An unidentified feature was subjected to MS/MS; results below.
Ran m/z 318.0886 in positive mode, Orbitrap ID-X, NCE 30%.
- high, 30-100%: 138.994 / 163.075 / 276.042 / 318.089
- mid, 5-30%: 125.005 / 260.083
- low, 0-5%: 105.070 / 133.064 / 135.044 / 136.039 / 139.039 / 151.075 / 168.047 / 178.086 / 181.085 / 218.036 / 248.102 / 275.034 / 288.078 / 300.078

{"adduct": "[M+H]+", "neutral_mass": "317.0819", "precursor_ion": "C17H17ClNO3+", "fragments": "276.042 C14H11ClNO3+, 163.075 C10H11O2+, 138.994 C7H4ClO+", "neutral_losses": "C3H6 (propene) to 276.042", "diagnostic_ions": "135.044 = methylenedioxybenzyl or methoxybenzoyl", "formula": "C17H16ClNO3", "rdbe": "10", "groups": "amide; benzene ring; aryl chloride", "smiles": "CCCc1cc2c(cc1NC(=O)c1ccccc1Cl)OCO2"}
